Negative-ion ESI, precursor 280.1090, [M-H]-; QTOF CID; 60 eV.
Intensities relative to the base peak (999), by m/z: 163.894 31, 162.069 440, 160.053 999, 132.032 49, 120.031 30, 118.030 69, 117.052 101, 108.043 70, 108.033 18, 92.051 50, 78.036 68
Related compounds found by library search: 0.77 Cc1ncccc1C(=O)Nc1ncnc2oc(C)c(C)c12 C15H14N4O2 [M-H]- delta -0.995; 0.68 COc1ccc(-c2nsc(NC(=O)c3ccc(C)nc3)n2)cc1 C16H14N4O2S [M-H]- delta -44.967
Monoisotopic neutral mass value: 281.1164
Formula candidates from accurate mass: C8H16F5N3O2 (0.0 ppm), C16H15N3O2 (-0.5 ppm), C11H15F4N3O (+4.1 ppm), C8H16FN5O5 (+9.7 ppm); 23 CHNOPSFCl formulas within 10 ppm
From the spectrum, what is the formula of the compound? C16H15N3O2
How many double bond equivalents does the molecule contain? 11
What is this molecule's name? N-{5,6-dimethylfuro[2,3-d]pyrimidin-4-yl}-2-methylbenzamide
Elucidated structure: Cc1ccccc1C(=O)Nc1ncnc2oc(C)c(C)c12
